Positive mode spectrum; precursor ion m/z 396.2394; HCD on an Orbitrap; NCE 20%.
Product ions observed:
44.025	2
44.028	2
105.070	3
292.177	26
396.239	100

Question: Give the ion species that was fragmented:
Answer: [M+H]+
Question: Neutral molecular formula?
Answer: C22H29N5O2
Question: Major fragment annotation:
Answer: 292.177 C14H22N5O2+, 105.070 C8H9+
Question: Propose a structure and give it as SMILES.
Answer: O=C(c1nnc(N2CCC3(CCOC3)C2)n1CCc1ccccc1)N1CCCC1
